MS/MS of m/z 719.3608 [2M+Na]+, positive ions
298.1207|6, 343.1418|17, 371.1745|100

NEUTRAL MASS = 348.1849
FORMULA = C19H25FN2O3
FRAGMENTS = 371.1745 C19H25FN2NaO3+
INSTRUMENT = Bruker timsTOF Pro 2
COLLISION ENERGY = 60 eV
CCS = 253.4
